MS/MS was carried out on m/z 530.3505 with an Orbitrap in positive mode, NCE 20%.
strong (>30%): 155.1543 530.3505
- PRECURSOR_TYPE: [M+H]+
- State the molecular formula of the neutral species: C32H43N5O2
- Which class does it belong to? Benzene and substituted derivatives / Benzoyl derivatives
- Can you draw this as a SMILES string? O=C(c1ccc(C(=O)N2CCC(N3CCCC3)CC2)c(Nc2ccccc2)c1)N1CCC(N2CCCC2)CC1
